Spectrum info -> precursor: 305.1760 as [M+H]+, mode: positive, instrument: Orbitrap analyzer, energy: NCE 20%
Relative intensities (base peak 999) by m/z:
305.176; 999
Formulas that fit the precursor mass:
C19H20N4 (-0.2 ppm), C11H21F5N4 (+0.3 ppm), C9H18F2N10 (+1.1 ppm), C11H24N6O2S (+1.9 ppm), C8H23ClF2N8 (-4.9 ppm); 10 CHNOPSFCl formulas within 5 ppm
What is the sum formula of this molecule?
C19H20N4
Count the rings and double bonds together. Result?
12
